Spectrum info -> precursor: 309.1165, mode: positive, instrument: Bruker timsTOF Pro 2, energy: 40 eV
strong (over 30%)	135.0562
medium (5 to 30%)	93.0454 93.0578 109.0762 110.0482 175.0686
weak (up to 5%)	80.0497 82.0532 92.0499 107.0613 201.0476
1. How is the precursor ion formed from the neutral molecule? [M+H]+
2. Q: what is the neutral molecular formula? C14H14F2N4O2
3. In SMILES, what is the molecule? C(F)(F)COc1cccc(NC(=O)NCc2ccncc2)n1
